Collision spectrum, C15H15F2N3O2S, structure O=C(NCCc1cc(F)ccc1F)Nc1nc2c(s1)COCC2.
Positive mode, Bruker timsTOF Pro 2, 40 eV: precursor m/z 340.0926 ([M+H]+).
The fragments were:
127.0328 <100%>
157.0435 <61%>
183.0226 <7%>
153.0123 <5%>
129.0286 <5%>
159.0401 <4%>
141.0512 <3%>
CCS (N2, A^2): 176.8
